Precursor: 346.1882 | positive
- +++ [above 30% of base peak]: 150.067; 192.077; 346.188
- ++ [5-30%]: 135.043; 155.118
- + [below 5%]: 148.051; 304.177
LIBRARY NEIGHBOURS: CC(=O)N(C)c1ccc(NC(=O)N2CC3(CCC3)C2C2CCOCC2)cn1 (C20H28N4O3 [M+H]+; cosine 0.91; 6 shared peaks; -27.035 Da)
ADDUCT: [M+H]+
FORMULA: C17H23N5O3
FRAGMENTS: 192.077 C9H10N3O2+, 155.118 C8H15N2O+, 150.067 C7H8N3O+, 135.043 C8H7O2+
GROUPS: amide; lactam; urea; pyridine; piperidine
SMILES: CC(=O)N(C)c1ccc(NC(=O)N2CCCC3C(=O)N(C)CC32)cn1
INSTRUMENT: Bruker timsTOF Pro 2
COLLISION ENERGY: stepped 20/40/60 eV
CCS: 191.1
